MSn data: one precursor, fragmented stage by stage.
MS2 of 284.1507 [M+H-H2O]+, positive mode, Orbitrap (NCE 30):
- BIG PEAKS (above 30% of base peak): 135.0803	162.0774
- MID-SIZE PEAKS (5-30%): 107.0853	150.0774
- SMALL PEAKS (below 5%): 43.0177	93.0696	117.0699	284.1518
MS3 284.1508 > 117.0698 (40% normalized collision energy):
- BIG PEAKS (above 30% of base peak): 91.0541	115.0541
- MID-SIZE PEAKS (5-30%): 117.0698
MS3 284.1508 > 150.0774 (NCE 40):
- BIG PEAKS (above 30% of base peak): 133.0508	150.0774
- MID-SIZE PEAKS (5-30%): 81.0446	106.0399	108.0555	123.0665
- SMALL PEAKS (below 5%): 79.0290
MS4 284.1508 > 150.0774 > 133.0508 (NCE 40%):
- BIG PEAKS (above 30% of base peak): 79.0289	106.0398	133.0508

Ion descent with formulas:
C15H18N5O+ -(C6H9N5O)-> C9H9+
C15H18N5O+ -(C9H10O)-> C6H8N5+ -(H3N)-> C6H5N4+
Q: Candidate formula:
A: C15H19N5O2
Q: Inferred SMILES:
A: Cc1cc(C(O)CCNc2ncnc3c2ncn3C)c(C)o1
